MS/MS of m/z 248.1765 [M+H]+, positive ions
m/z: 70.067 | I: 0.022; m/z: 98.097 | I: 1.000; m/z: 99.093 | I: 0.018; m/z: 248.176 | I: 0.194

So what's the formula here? C14H21N3O. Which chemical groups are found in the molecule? amide; tertiary amine; aniline nitrogen; benzene ring; piperidine. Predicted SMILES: CC(=O)Nc1ccccc1NC1CCN(C)CC1. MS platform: Bruker timsTOF Pro 2. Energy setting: 20 eV. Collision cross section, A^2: 221.4.
